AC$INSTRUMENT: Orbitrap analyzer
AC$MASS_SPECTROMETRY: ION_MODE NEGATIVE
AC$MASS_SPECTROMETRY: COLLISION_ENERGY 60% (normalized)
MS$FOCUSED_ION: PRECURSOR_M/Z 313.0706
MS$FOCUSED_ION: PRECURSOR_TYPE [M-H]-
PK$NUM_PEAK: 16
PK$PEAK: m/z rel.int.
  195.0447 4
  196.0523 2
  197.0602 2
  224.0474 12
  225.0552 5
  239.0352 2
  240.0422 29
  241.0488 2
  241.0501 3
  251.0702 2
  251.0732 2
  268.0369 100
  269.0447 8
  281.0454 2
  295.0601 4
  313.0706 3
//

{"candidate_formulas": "C16H9F3N4 (-0.2 ppm), C12H21Cl2FN2S (-2.5 ppm), C17H14O6 (-3.7 ppm), C13H15F5OS (+4.8 ppm), C13H10N6O4 (+4.9 ppm); 36 CHNOPSFCl formulas within 5 ppm", "formula": "C17H14O6", "neutral_losses": "H2O (water) to 295.0601", "class": "Anthraquinones", "np_class": "Polyketides > Polycyclic aromatic polyketides", "groups": "ketone; phenol; alcohol; benzene ring", "smiles": "CC(O)Cc1cc(O)c2c(c1)C(=O)c1cc(O)cc(O)c1C2=O", "name": "1,3,8-trihydroxy-6-[(2S)-2-hydroxypropyl]anthracene-9,10-dione", "reported_from": "Penicillium restrictum, Penicillium oxalicum, Echinaster echinophorus, among others"}
